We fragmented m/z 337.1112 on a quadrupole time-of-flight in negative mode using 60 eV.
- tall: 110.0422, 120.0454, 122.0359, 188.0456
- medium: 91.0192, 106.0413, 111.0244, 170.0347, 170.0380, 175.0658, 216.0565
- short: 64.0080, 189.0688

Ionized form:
[M-H]-
Which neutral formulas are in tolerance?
C19H19N2O2P (+0.2 ppm), C18H15FN4O2 (+1.7 ppm), C10H22ClF3N4OS (+8.8 ppm); 75 CHNOPSFCl formulas within 10 ppm
Molecular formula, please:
C18H15FN4O2
What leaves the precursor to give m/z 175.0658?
C8H6N2O2
Best-matching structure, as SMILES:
Cc1cc(NC(=O)c2ccc(C(N)=O)cc2)nn1-c1cccc(F)c1
